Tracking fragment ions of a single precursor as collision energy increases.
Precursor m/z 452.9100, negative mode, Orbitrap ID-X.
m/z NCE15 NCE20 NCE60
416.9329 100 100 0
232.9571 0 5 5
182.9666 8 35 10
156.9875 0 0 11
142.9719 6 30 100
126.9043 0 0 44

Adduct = [M+Cl]-
Fragments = 416.9329 C14H11ClIN2OS-
Formula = C14H12ClIN2OS
Smiles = Cc1cc(I)cnc1NC(=O)CSc1ccc(Cl)cc1
